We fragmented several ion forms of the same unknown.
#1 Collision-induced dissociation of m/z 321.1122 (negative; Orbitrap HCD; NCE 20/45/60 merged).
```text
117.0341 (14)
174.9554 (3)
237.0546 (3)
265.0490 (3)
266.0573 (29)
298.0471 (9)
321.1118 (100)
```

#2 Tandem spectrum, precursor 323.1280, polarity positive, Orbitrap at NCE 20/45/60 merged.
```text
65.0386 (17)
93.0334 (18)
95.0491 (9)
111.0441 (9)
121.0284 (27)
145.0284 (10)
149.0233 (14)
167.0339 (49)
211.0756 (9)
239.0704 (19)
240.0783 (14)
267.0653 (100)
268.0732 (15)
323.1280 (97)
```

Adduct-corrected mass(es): 322.1195 from 321.1122 as [M-H]-, 322.1207 from 323.1280 as [M+H]+.
1. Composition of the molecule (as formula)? C20H18O4
2. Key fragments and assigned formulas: from the [M-H]- precursor, 266.0573 C16H10O4-, 117.0341 C8H5O-
3. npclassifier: Shikimates and Phenylpropanoids > Flavonoids
4. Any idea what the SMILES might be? CC(C)=CCc1cc2c(=O)cc(-c3ccc(O)cc3)oc2cc1O
5. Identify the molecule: Licoflavone A
6. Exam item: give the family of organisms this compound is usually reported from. Fabaceae
